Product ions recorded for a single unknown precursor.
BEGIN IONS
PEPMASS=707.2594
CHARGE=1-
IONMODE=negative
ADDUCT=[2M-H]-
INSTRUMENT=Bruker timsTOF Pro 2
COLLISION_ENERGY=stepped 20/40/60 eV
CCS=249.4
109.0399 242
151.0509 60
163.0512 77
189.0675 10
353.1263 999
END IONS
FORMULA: C18H18N4O4
SMILES: COc1ccc(-c2noc(CCCC(=O)Nc3ccncc3O)n2)cc1
